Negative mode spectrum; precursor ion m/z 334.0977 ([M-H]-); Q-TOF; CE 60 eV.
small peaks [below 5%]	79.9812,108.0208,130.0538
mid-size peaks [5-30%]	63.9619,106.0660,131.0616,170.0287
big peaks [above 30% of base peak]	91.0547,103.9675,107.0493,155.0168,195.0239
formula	C14H17N5O3S
groups	amide, sulfonamide, benzene ring, pyrrolidine
smiles	Cc1cccc(S(=O)(=O)Nc2[nH]nnc2C(=O)N2CCCC2)c1
name	3-methyl-N-[4-(pyrrolidine-1-carbonyl)-1H-1,2,3-triazol-5-yl]benzene-1-sulfonamide
